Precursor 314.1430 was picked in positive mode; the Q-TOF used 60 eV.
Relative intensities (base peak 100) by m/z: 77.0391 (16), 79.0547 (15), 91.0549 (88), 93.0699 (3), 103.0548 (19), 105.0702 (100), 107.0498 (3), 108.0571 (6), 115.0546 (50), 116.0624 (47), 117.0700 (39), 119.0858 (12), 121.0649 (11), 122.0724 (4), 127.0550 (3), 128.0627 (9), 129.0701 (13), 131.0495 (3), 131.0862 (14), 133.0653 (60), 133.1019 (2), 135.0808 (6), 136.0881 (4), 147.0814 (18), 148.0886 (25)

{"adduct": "[M+H]+", "formula": "C15H23NO4S", "smiles": "COc1cc(C)c(S(=O)(=O)N2CCOCC2)cc1C(C)C"}
